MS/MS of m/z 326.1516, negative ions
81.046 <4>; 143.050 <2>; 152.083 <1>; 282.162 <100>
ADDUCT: [M-H]-
NEUTRAL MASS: 327.1583
CANDIDATE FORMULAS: C9H23FN7O3P (+1.4 ppm), C18H21N3O3 (+1.8 ppm), C14H25F3NO2P (+4.2 ppm), C16H18FN7 (-5.8 ppm), C10H26ClN7OS (-5.9 ppm); 36 CHNOPSFCl formulas within 10 ppm
FORMULA: C18H21N3O3
SMILES: Cn1nccc1C(NC(=O)CC1CCCc2ccccc21)C(=O)O
INSTRUMENT: Bruker timsTOF Pro 2
COLLISION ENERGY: 20/40/60 eV combined
CCS: 186.4
